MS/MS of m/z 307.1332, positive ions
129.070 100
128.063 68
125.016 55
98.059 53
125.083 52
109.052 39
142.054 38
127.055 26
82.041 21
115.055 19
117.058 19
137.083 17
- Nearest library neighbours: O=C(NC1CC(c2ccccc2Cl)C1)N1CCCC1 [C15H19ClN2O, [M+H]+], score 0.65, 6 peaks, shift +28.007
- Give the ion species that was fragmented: [M+H]+
- Formulas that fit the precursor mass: C15H19ClN4O (+3.9 ppm), C12H22F4O2S (-5.7 ppm), C8H13F3N10 (-5.7 ppm), C14H20F2O5 (-6.4 ppm), C16H14N6O (+9.8 ppm); 42 CHNOPSFCl formulas within 10 ppm
- Empirical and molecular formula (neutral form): C15H19ClN4O
- Which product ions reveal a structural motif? 125.016 = chlorobenzyl
- Annotated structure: CCn1c(C)nnc1N1CCOC(c2cccc(Cl)c2)C1
- Title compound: 2-(3-chlorophenyl)-4-(4-ethyl-5-methyl-4H-1,2,4-triazol-3-yl)morpholine
- Instrument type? Bruker timsTOF Pro 2
- CE: 60 eV
